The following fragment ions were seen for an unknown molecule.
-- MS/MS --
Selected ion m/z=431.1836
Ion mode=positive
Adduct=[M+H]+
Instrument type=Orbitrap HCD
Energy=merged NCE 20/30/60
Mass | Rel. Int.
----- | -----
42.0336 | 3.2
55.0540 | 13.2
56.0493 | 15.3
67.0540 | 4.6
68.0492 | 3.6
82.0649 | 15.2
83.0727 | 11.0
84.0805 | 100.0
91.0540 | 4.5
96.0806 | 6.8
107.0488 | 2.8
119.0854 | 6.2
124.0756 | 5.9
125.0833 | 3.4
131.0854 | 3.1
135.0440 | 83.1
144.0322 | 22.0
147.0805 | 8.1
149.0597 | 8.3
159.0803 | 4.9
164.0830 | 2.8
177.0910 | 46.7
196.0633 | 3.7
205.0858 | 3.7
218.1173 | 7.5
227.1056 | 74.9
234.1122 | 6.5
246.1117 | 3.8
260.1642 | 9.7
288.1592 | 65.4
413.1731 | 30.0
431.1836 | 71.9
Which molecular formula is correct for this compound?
C22H27ClN4O3
Deduced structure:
CN(c1ncc(Cl)cn1)C1CCN(C(=O)COc2cccc3c2OC(C)(C)C3)CC1
